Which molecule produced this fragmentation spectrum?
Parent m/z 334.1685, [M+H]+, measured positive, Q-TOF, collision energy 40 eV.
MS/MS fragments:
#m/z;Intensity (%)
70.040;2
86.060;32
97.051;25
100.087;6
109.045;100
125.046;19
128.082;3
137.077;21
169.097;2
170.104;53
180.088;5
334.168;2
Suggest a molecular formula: C16H20FN5O2
What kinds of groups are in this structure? amide, benzene ring, aryl fluoride
Best-matching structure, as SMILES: CCC(C(=O)Nc1ncn(CC(=O)N(C)C)n1)c1ccc(F)cc1
